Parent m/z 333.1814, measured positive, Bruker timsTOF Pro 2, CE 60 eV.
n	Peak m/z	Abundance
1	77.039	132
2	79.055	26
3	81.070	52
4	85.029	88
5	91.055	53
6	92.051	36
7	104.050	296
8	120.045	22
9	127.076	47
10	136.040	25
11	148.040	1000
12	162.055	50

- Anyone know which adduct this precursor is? [M+H]+
- Best-fit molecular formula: C18H24N2O4
- Structure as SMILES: c1(C(NC(=O)CCC2CCCO2)C(C)C)ccc2[nH]c(=O)oc2c1
